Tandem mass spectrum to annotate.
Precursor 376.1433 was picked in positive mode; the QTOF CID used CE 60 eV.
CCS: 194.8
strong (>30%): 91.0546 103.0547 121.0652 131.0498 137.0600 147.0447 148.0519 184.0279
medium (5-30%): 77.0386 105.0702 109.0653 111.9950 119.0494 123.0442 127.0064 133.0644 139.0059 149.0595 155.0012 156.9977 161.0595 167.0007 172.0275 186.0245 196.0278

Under [M+H]+, neutral M equals 376.1433 - 1.0073 = 375.1360 Da.
98 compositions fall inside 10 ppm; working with C19H22ClN3O3 (+2.8 ppm; RDBE 10).
Working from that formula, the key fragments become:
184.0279 C7H7ClN3O+, loss of C12H16O2
147.0447 C9H7O2+, loss of C10H16ClN3O
137.0600 C8H9O2+, loss of C11H14ClN3O
131.0498 C9H7O+, loss of C10H16ClN3O2
121.0652 C8H9O+, loss of C11H14ClN3O2
103.0547 C8H7+, loss of C11H16ClN3O3
91.0546 C7H7+, loss of C12H16ClN3O3; benzyl/tropylium
Pretty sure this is 5-chloro-6-(6,7-diethoxy-1,2,3,4-tetrahydroisoquinolin-2-yl)pyridine-3-carboxamide, C19H22ClN3O3, SMILES c1(OCC)cc2c(cc1OCC)CCN(c1ncc(C(N)=O)cc1Cl)C2.
